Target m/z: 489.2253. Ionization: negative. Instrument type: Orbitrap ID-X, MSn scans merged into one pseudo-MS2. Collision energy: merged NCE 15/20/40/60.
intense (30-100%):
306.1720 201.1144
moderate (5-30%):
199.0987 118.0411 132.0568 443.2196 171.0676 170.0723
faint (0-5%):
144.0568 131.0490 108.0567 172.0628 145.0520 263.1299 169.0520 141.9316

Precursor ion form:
[M+HCOO]-
Anyone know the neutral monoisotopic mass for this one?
444.2274
Neutral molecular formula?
C25H28N6O2
Annotated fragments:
443.2196 C25H27N6O2-, 306.1720 C18H20N5-, 201.1144 C11H13N4-, 199.0987 C11H11N4-, 171.0676 C9H7N4-, 170.0723 C10H8N3-, 132.0568 C7H6N3-, 118.0411 C6H4N3-
What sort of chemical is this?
Organoheterocyclic compounds > Piperidines
Which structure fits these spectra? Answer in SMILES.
c1(CNC2=Nc3ncccc3NC23CCCN(C(=O)Cc2c(C)noc2C)C3)ccccc1
